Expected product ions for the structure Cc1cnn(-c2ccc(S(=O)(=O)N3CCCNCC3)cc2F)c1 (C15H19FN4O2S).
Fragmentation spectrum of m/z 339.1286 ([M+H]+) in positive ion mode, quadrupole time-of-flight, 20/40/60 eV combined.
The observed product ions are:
dominant, above 30% of base peak: 339.129 [C15H20FN4O2S+] | intermediate, 5-30%: 99.092 [C5H11N2+] 175.067 [C10H8FN2+] 191.062 177.082 [C10H10FN2+] | minor, below 5%: 70.065 [C4H8N+] 239.029 [C10H8FN2O2S+] 68.050 [C4H6N+] 85.076 [C4H9N2+] 148.056 108.025 135.036 163.062
